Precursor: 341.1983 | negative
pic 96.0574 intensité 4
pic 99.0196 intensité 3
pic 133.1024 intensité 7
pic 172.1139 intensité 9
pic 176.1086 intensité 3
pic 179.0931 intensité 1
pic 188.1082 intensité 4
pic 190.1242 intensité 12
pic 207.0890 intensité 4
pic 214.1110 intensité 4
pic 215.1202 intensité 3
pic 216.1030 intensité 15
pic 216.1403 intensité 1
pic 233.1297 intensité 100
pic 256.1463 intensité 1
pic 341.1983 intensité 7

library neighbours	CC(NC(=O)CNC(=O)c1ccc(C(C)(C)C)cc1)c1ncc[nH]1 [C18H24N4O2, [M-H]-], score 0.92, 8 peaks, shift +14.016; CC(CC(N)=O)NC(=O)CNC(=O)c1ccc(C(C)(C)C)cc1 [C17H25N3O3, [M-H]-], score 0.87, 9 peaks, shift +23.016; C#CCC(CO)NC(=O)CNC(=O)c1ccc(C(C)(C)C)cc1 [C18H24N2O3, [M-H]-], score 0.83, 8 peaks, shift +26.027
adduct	[M-H]-
formula	C19H26N4O2
fragments	233.1297 C13H17N2O2-, 216.1030 C13H14NO2-, 190.1242 C12H16NO-
rdbe	9
name	2-[(4-tert-butylphenyl)formamido]-N-[(1-ethyl-1H-imidazol-2-yl)methyl]acetamide
smiles	CCn1ccnc1CNC(=O)CNC(=O)c1ccc(C(C)(C)C)cc1
instrument	Bruker timsTOF Pro 2
collision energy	40 eV
ccs	191.2
